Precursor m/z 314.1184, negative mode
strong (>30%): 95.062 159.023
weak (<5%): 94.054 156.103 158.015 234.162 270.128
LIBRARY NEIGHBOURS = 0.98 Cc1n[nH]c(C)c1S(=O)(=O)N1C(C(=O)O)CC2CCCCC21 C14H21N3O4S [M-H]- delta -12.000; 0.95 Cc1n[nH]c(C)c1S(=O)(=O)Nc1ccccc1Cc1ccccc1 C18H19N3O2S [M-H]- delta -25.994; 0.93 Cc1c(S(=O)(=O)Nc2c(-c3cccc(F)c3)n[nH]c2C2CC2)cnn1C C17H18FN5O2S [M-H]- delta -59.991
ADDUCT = [M-H]-
NEUTRAL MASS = 315.1253
CANDIDATE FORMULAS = C13H18F5NO2 (-0.3 ppm), C13H21N3O4S (+1.3 ppm), C11H23FNO6P (+3.1 ppm), C12H24Cl2FN3O (-7.5 ppm); 46 CHNOPSFCl formulas within 10 ppm
FORMULA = C13H21N3O4S
FRAGMENTS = 159.023 C5H7N2O2S-; 158.015 C5H6N2O2S-; 156.103 C8H14NO2-; 95.062 C5H7N2-; 94.054 C5H6N2-
GROUPS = carboxylic acid; sulfonamide; pyrazole
SMILES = Cc1n[nH]c(C)c1S(=O)(=O)N1CCCCCCC1C(=O)O
INSTRUMENT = Bruker timsTOF Pro 2
COLLISION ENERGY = 40 eV
CCS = 167.1
